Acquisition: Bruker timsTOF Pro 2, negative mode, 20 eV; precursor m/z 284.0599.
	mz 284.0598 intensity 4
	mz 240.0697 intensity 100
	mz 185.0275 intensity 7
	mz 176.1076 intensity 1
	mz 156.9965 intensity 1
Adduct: [M-H]-
Formula: C12H15NO5S
Fragments: 240.0697 C11H14NO3S-; 185.0275 C8H9O3S-
Neutral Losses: CO2 (carbon dioxide) to 240.0697
Smiles: CCOc1cccc(S(=O)(=O)N2CC(C(=O)O)C2)c1
